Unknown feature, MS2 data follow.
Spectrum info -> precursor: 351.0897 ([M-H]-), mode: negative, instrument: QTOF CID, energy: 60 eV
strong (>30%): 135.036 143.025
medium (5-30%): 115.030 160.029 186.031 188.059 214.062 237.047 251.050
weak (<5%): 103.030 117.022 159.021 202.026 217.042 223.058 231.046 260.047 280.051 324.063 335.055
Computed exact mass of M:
352.0972
Annotate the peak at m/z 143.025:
C8H3N2O-
Product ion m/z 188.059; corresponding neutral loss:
C8H4FN2O
Based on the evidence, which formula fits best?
C18H13FN4O3
Unsaturation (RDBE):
14
What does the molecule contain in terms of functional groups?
benzene ring, pyrimidine, aryl fluoride
Please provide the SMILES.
n1c(-c2ccccc2F)noc1-c1ccc2c(=O)n(CC)c(=O)[nH]c2c1
